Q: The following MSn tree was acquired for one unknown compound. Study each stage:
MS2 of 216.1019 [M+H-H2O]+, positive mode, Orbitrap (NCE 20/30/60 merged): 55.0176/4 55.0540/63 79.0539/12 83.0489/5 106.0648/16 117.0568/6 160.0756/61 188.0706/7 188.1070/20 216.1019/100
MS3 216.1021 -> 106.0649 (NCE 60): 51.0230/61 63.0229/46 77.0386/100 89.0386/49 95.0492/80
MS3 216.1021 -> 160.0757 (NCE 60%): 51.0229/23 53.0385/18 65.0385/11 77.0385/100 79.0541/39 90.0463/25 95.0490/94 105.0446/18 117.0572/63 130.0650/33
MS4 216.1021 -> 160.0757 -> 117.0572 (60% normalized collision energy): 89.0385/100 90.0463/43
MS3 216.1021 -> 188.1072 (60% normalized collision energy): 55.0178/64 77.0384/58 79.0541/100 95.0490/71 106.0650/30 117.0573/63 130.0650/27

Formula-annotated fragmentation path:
C13H14NO2+ -(C6H6O2)-> C7H8N+
C13H14NO2+ -(C3H4O)-> C10H10NO+ -(C2H3O)-> C8H7N+
C13H14NO2+ -(CO)-> C12H14NO+
FORMULA: C13H15NO3
SMILES: C1CC(C(=O)Nc2ccc(C)c(C(=O)O)c2)C1
